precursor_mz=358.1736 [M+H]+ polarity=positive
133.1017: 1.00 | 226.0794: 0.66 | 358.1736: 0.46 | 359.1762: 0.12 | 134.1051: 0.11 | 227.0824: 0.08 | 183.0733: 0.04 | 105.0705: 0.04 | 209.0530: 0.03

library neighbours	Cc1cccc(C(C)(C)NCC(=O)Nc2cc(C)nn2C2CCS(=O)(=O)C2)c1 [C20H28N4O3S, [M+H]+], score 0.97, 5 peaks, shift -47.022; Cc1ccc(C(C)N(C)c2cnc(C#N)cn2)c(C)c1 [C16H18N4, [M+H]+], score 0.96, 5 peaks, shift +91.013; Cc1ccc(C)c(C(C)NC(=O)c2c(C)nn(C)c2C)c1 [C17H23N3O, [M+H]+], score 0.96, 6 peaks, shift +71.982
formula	C20H21F2N3O
rdbe	11
smiles	CCc1ccc(C(C)NC(=O)c2ccc3c(c2)nc(C(F)F)n3C)cc1
name	2-(difluoromethyl)-N-[1-(4-ethylphenyl)ethyl]-1-methyl-1H-1,3-benzodiazole-5-carboxamide
instrument	Bruker timsTOF Pro 2
collision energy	20 eV
ccs	191.7
